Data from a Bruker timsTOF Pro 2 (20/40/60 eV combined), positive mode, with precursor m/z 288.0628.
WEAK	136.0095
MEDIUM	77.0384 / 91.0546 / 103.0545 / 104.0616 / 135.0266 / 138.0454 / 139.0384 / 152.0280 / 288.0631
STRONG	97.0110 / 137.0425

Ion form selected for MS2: [M+H]+. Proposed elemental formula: C14H13N3S2. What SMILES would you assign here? c1csc(C(Nc2ncnc3sccc23)C2CC2)c1. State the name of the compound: N-[cyclopropyl(thiophen-2-yl)methyl]thieno[2,3-d]pyrimidin-4-amine.
